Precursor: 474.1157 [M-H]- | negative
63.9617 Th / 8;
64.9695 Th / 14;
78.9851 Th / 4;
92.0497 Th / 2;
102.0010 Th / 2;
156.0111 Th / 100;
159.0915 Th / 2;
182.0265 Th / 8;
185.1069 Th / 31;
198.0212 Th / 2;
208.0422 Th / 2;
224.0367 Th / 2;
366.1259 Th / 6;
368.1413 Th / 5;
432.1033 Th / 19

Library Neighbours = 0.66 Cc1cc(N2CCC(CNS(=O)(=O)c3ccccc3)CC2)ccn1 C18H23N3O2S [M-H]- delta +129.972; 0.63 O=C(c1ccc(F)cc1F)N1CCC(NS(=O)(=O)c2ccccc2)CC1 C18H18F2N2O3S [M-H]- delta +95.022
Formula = C22H25N3O5S2
Precursor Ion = C22H24N3O5S2-
Rdbe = 12
Smiles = CC(=O)Nc1ccc(S(=O)(=O)C2CS(=O)(=O)CC2NCCc2c[nH]c3ccccc23)cc1
Instrument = Orbitrap ID-X
Collision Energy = 30% (normalized)
